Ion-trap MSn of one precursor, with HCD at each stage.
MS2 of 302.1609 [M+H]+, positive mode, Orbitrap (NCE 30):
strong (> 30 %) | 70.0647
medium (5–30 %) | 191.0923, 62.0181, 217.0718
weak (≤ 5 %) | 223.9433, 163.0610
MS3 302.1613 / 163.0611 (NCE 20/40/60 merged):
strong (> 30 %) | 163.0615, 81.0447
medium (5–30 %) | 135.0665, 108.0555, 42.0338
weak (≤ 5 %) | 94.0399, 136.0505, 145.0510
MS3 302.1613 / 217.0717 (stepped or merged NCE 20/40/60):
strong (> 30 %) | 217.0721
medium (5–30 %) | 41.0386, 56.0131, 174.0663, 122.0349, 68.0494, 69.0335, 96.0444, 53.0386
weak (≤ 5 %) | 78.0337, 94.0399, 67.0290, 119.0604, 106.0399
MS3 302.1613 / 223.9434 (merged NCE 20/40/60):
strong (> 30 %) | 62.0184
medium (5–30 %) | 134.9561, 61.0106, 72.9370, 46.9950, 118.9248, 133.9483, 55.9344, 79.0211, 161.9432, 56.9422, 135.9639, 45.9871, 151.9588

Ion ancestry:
C15H20N5O2+, minus C8H13NO gives C7H7N4O+
C15H20N5O2+, minus C5H11N gives C10H9N4O2+
Composition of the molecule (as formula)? C15H19N5O2. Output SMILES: N#Cc1nccnc1OC1CCN(C(=O)NC2CCCC2)C1.
